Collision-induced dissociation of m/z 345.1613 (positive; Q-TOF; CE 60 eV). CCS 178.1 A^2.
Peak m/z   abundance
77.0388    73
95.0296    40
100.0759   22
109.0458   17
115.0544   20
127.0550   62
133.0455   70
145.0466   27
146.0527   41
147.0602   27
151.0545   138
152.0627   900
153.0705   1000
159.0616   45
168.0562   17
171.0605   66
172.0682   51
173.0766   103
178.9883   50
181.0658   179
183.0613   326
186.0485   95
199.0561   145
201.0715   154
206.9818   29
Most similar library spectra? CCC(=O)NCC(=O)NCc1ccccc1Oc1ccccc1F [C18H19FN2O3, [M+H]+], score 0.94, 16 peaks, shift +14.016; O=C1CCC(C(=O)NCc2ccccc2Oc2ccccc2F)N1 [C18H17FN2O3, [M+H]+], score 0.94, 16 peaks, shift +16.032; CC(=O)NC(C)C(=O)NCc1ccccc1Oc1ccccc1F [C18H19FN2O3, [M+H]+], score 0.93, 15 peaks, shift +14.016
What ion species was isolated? [M+H]+
Formula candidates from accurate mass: C12H27ClFN4O2P (-1.1 ppm), C19H21FN2O3 (+1.2 ppm), C15H20N8S (+2.5 ppm), C14H30ClFN2S2 (+5.0 ppm), C14H27F2O5P (-7.0 ppm); 60 CHNOPSFCl formulas within 10 ppm
Which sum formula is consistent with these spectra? C19H21FN2O3
Diagnostic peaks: 77.0388 = phenyl
Groups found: amide, benzene ring, aryl fluoride
Structure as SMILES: CC(=O)NC(C)(C)C(=O)NCc1ccccc1Oc1ccccc1F
State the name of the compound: 2-acetamido-N-{[2-(2-fluorophenoxy)phenyl]methyl}-2-methylpropanamide
